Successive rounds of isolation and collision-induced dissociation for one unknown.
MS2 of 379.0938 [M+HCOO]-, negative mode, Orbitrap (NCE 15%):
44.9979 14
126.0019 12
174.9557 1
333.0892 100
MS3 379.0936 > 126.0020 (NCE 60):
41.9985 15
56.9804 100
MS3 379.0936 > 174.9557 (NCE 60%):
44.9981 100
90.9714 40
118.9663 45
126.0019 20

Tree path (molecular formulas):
C15H18F3N2O4S- -(C10H14F3NO3)-> C5H4NOS-
- Formula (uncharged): C14H17F3N2O2S
- Resolved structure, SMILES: NC(=O)c1ccc(C(=O)NCC2CCC(C(F)(F)F)CC2)s1
